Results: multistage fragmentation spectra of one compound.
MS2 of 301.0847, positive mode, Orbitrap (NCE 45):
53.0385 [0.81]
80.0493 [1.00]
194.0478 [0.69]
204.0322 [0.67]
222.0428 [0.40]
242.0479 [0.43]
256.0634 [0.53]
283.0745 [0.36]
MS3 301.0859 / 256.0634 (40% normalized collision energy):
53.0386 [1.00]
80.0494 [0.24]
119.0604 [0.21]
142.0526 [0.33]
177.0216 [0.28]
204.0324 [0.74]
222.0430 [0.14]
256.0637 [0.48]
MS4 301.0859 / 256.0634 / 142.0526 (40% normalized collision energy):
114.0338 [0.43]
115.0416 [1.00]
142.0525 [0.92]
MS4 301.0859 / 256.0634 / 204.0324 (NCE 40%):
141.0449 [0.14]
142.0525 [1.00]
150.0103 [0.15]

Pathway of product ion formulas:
C15H14ClN4O+, minus CH3NO gives C14H11ClN3+, minus C5H5ClN gives C9H6N2+
C15H14ClN4O+, minus CH3NO gives C14H11ClN3+, minus C4H4 gives C10H7ClN3+
1. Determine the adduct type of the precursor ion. [M+H]+
2. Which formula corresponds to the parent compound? C15H13ClN4O
3. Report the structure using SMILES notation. N#CC1(CC(=O)Nc2ccn(-c3ccccc3Cl)n2)CC1
